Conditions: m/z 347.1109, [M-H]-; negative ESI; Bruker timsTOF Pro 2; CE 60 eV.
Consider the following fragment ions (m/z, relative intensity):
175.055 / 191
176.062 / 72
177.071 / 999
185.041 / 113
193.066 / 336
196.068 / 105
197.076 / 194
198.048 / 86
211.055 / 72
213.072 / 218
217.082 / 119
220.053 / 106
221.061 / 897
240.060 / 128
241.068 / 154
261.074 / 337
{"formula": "C19H18F2O4", "smiles": "O=C(O)C(C)(C)Oc1cc2c(cc1-c1cccc(C(F)F)c1)CCO2"}
